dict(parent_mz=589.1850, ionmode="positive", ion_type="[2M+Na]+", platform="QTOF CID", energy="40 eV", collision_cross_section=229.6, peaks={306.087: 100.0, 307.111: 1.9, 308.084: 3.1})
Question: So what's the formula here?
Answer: C14H18ClNO3
Question: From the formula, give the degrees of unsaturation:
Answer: 6
